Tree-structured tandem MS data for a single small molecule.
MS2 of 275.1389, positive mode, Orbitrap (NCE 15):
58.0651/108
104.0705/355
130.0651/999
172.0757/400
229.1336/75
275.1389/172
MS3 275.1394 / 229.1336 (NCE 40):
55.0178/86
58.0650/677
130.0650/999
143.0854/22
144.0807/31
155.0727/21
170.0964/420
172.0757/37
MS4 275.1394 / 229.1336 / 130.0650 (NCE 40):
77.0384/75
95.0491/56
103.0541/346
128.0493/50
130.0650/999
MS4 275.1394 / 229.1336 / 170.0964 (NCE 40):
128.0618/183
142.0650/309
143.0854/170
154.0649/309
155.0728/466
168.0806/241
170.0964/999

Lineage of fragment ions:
C15H19N2O3+, minus CH2O2 gives C14H17N2O+, minus C5H9NO gives C9H8N+
C15H19N2O3+, minus CH2O2 gives C14H17N2O+, minus C2H5NO gives C12H12N+
How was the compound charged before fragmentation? [M+H]+
Which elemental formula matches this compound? C15H18N2O3
Inferred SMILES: CCC(NC(=O)CCc1c[nH]c2ccccc12)C(=O)O
